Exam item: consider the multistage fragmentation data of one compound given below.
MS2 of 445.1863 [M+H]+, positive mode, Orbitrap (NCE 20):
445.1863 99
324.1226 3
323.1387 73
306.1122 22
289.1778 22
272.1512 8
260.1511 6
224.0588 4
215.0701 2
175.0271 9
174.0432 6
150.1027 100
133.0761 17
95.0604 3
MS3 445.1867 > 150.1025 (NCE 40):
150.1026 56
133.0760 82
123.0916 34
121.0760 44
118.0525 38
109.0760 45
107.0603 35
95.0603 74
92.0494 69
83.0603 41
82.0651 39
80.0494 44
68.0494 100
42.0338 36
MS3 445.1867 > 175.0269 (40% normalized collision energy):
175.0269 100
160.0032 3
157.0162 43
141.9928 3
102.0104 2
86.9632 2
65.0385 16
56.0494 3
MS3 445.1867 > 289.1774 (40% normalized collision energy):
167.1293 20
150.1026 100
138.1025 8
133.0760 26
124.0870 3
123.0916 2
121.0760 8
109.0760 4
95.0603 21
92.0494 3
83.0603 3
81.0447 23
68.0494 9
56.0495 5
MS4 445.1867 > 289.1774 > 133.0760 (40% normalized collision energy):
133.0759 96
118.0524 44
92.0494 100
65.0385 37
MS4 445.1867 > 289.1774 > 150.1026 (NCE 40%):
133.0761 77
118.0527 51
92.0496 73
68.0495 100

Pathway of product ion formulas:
C20H26ClN8O2+ -(C12H14ClN5O2)-> C8H12N3+
C20H26ClN8O2+ -(C6H5ClN2O)-> C14H21N6O+ -(C6H12N4O)-> C8H9N2+
C20H26ClN8O2+ -(C6H5ClN2O)-> C14H21N6O+ -(C6H9N3O)-> C8H12N3+
formula: C20H25ClN8O2
smiles: CCc1n[nH]c(C(=O)N2CC(NC(=O)CCc3cn[nH]c3)C(c3cnn(C)c3)C2)c1Cl
